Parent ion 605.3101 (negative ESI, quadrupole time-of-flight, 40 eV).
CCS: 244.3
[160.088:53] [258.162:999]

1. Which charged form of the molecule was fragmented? [2M-H]-
2. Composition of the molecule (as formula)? C16H21N3O3
3. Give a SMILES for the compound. Cc1ccc2[nH]c(CNC(=O)C(C(=O)O)C(C)(C)C)nc2c1
4. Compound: 3,3-dimethyl-2-{[(5-methyl-1H-1,3-benzodiazol-2-yl)methyl]carbamoyl}butanoic acid
